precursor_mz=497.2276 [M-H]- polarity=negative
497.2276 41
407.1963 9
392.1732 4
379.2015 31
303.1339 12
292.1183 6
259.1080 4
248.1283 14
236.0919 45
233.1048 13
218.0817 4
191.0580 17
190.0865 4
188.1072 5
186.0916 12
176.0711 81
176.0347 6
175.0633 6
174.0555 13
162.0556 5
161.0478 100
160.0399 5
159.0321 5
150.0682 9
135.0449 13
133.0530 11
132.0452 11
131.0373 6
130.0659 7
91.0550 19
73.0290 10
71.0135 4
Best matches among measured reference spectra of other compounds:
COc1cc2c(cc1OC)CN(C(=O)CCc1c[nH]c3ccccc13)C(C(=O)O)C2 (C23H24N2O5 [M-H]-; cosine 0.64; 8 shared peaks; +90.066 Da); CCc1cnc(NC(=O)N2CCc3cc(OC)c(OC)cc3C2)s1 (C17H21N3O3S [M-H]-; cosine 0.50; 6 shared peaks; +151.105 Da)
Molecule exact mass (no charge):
498.2366
Give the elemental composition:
C27H34N2O7
What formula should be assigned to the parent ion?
C27H33N2O7-
Which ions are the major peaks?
379.2015 C23H27N2O3-; 236.0919 C12H14NO4-; 176.0711 C10H10NO2-; 161.0478 C9H7NO2-; 91.0550 C7H7-
Structure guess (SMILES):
CCOC(=O)C(CCc1ccccc1)NC(C)C(=O)N1Cc2cc(OC)c(OC)cc2CC1C(=O)O
Which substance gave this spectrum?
Moexipril
Instrument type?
Orbitrap ID-X, MSn scans merged into one pseudo-MS2
CE:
NCE 20/30/40/60 merged
